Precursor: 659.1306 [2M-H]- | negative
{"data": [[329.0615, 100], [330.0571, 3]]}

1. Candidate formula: C13H15FN2O5S
2. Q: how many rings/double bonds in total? 7
3. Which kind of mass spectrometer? Bruker timsTOF Pro 2
4. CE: 20 eV
5. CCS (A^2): 225.5
